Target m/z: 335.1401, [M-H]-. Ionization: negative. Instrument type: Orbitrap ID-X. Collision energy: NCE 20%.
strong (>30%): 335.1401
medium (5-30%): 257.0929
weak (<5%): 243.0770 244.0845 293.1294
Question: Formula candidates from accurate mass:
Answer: C20H20N2O3 (0.0 ppm), C17H24ClF3O (+1.8 ppm), C15H29ClN2S2 (+3.9 ppm); 27 CHNOPSFCl formulas within 5 ppm
Question: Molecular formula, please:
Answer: C20H20N2O3
Question: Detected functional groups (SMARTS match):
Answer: amide, imide, benzene ring
Question: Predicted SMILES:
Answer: Cc1cccc(NC(=O)CN2C(=O)C3C4C=CC(C5CC45)C3C2=O)c1
Question: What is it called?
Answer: 2-(1,3-dioxooctahydro-4,6-ethenocyclopropa[f]isoindol-2(1H)-yl)-N-(3-methylphenyl)acetamide
